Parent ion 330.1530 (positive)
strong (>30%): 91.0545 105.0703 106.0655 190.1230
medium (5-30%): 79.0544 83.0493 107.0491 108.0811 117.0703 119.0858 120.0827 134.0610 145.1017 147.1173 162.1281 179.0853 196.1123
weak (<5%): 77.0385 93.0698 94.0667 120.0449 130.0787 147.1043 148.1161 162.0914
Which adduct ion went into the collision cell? [M+H]+
Give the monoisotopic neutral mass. 329.1449
Which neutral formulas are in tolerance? C12H23N7S2 (+0.3 ppm), C19H23NO2S (+2.4 ppm), C11H27N3O4S2 (+4.3 ppm), C10H20N9O2P (-6.2 ppm), C17H22F3NS (+9.8 ppm); 44 CHNOPSFCl formulas within 10 ppm
MolecularFormula: C19H23NO2S
Fragment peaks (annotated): 190.1230 C12H16NO+, 106.0655 C7H8N+, 91.0545 C7H7+
Functional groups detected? amide; benzene ring
Assigned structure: CCC(C)C(=O)Nc1cccc(CS(=O)Cc2ccccc2)c1
Instrument: Bruker timsTOF Pro 2
Collision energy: 40 eV
Collision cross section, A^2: 178.9
